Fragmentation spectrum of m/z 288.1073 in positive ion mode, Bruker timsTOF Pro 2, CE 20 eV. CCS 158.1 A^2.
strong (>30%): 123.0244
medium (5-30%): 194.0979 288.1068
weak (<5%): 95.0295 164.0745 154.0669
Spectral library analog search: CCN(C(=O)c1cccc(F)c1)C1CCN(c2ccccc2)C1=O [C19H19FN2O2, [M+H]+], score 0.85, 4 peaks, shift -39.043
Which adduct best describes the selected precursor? [M+H]+
Determine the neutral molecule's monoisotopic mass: 287.0991
Formula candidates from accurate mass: C7H18ClN5O5 (+1.3 ppm), C13H18FNO3S (+3.1 ppm), C11H15F2N5S (-5.6 ppm), C9H18FNO8 (-5.6 ppm); 28 CHNOPSFCl formulas within 10 ppm
Formula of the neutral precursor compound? C13H18FNO3S
Write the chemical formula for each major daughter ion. 194.0979 C11H13FNO+, 164.0745 C6H14NO2S+, 123.0244 C7H4FO+, 95.0295 C6H4F+
What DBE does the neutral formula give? 5
Which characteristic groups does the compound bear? amide; sulfone; benzene ring; aryl fluoride
Deduced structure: CCS(=O)(=O)CC(C)N(C)C(=O)c1cccc(F)c1
